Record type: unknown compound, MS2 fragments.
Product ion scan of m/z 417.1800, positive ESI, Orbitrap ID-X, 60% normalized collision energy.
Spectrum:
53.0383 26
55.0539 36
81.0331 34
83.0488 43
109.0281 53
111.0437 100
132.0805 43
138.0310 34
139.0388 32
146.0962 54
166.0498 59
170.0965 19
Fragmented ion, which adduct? [M+H]+
Assign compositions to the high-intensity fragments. 166.0498 C8H8NO3+, 146.0962 C10H12N+, 132.0805 C9H10N+, 111.0437 C6H7O2+, 109.0281 C6H5O2+, 83.0488 C5H7O+, 81.0331 C5H5O+, 55.0539 C4H7+
Fragment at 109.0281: C6H5O2+
Q: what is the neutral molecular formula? C25H24N2O4
Which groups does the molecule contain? amide, tertiary amine, benzene ring
Putative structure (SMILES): C1Cc2ccccc2N1C(=O)COc1coc(CN2CCc3ccccc3C2)cc1=O
